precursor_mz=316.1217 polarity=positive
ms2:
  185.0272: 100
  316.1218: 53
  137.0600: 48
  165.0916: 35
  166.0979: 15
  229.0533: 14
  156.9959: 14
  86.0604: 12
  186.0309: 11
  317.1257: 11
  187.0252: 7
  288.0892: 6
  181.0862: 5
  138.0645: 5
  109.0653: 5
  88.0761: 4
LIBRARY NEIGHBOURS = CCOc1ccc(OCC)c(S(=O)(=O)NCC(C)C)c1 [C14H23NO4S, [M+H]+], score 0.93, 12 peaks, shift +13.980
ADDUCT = [M+H]+
CANDIDATE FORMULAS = C14H21NO5S (+1.2 ppm), C16H23Cl2NO (-4.0 ppm), C11H25NO5S2 (-9.5 ppm); 43 CHNOPSFCl formulas within 10 ppm
FORMULA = C14H21NO5S
GROUPS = sulfonamide; benzene ring; morpholine
SMILES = O1CCN(S(=O)(=O)c2cc(OCC)ccc2OCC)CC1
NAME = 4-(2,5-diethoxybenzenesulfonyl)morpholine
INSTRUMENT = Bruker timsTOF Pro 2
COLLISION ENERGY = 20 eV
CCS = 166.9
